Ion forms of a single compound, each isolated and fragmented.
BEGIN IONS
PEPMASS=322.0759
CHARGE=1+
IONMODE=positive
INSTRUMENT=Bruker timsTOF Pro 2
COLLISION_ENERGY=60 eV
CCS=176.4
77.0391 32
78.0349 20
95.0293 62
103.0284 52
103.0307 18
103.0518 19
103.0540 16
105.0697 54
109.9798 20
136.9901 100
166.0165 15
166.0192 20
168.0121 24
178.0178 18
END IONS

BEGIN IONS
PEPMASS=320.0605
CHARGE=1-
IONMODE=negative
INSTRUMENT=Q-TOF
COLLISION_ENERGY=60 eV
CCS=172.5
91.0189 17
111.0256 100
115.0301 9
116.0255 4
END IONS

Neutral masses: 321.0686 from 322.0759 as [M+H]+, 321.0678 from 320.0605 as [M-H]-.
1. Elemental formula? C15H13ClFN3O2
2. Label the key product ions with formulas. from the [M-H]- precursor, 116.0255 C6H2N3-, 115.0301 C7H3N2-, 111.0256 C6H4FO-, 91.0189 C6H3O-
3. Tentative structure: N#Cc1cnc(NCC(O)COc2ccc(F)cc2)c(Cl)c1
4. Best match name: 5-chloro-6-{[3-(4-fluorophenoxy)-2-hydroxypropyl]amino}pyridine-3-carbonitrile
